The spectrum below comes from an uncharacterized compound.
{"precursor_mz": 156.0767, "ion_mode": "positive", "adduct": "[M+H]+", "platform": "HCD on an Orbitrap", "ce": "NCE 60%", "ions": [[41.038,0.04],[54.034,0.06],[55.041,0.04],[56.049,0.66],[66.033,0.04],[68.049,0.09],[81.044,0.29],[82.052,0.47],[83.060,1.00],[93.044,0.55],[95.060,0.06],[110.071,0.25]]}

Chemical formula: C6H9N3O2
Which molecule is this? L-histidine
Which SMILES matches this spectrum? NC(Cc1cnc[nH]1)C(=O)O
Where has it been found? Caenorhabditis elegans, Phaseolus vulgaris, Trigonella foenum-graecum, Saccharomyces cerevisiae and others
